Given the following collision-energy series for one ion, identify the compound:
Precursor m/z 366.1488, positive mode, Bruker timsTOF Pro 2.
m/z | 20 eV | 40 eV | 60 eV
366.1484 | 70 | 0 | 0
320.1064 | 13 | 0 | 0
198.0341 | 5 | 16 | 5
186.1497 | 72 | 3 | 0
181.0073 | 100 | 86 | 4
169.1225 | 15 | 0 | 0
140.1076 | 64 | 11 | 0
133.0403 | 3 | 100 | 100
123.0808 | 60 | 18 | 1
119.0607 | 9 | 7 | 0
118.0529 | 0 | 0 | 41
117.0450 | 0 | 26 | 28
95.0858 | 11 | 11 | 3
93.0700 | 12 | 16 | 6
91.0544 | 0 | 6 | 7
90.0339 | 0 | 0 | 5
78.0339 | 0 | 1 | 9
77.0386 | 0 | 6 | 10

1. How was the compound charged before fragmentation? [M+H]+
2. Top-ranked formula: C17H23N3O4S
3. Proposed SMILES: CCOC1CC(NS(=O)(=O)c2c[nH]c3ncccc23)C12CCOCC2
